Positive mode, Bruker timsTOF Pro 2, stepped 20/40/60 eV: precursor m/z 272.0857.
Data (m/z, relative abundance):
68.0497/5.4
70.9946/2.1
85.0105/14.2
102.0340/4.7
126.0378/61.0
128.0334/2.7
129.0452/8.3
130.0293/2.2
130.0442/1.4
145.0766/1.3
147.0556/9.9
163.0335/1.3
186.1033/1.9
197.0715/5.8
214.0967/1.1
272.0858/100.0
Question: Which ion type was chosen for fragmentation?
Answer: [M+H]+
Question: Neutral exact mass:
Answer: 271.0779
Question: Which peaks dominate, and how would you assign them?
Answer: 147.0556 C8H7N2O+, 129.0452 C8H5N2+, 126.0378 C6H8NS+
Question: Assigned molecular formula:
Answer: C14H13N3OS
Question: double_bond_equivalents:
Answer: 10
Question: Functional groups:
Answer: benzene ring; thiazole; pyrimidine
Question: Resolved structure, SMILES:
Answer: Cc1nc(C)c(Cn2cnc3ccccc3c2=O)s1
